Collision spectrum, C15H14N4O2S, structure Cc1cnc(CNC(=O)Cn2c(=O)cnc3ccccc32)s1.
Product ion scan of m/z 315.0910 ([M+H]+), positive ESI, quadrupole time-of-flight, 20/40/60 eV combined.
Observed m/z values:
315.0919 4 C15H15N4O2S+
187.0507 71 C10H7N2O2+
159.0558 28 C9H7N2O+
131.0609 100 C8H7N2+
129.0485 9 C5H9N2S+
112.0219 11 C5H6NS+
104.0498 11
77.0394 5 C6H5+
Ion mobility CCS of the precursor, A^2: 168.9
